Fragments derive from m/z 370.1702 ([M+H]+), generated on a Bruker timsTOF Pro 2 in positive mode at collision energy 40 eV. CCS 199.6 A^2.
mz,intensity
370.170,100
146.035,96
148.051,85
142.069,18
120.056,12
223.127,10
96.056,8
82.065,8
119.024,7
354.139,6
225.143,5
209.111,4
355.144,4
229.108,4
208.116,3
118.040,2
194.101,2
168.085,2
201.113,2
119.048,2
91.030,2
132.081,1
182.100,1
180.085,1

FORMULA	C19H23N5OS
RDBE	11
SMILES	CC(C)(C)c1csc(C2CCN(C(=O)c3ccc4nncn4c3)CC2)n1
